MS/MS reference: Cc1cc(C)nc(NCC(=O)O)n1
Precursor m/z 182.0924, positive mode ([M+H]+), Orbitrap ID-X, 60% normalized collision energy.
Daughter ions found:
- <5%: 65.0383 92.0491 95.0600
- 5-30%: 42.0337 53.0383 80.0491 82.0647 94.0648 109.0756 119.0600
- >30%: 66.0335 67.0287 107.0600 125.0706 136.0866
